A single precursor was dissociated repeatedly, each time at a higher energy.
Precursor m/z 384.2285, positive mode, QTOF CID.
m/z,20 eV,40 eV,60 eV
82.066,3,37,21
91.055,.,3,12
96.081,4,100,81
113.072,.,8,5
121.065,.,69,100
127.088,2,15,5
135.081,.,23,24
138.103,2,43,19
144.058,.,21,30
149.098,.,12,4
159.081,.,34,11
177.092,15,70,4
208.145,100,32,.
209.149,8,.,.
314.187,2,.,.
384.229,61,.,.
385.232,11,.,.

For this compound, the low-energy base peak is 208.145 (C11H18N3O+) and the high-energy base peak is 121.065 (C8H9O+).
Q: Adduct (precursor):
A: [M+H]+
Q: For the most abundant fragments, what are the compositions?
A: 208.145 C11H18N3O+; 177.092 C11H13O2+; 159.081 C11H11O+; 149.098 C10H13O+; 144.058 C8H6N3+; 138.103 C7H12N3+; 135.081 C9H11O+; 121.065 C8H9O+
Q: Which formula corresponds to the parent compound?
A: C22H29N3O3
Q: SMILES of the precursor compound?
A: COc1ccc(CCCC(=O)N2CCC3CCC32c2nnc(C(C)C)o2)cc1
